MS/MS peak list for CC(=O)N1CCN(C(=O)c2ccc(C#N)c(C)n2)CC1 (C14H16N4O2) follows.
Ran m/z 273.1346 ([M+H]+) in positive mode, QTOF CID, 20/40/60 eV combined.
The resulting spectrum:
strong (>30%): 231.125 117.045 188.083 273.135
medium (5-30%): 144.056 90.034 145.040 213.114 214.098
weak (<5%): 63.023
CCS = 158.3
